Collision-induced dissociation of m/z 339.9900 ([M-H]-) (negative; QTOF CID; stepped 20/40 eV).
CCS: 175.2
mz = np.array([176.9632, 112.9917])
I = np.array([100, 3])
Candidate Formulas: C13H9Cl2N3O4 (+0.8 ppm), C17H5F2NO3S (+4.3 ppm), C8H11ClF3NO6S (+7.3 ppm), C15H5FN3O4P (-8.5 ppm), C9H4F5N5O2S (-9.7 ppm); 102 CHNOPSFCl formulas within 10 ppm
Formula: C13H9Cl2N3O4
Fragments: 176.9632 C5H3Cl2N2O-; 112.9917 C4H2ClN2-
Smiles: c1c(NC(=O)Cn2ncc(Cl)c(Cl)c2=O)ccc2c1OCO2
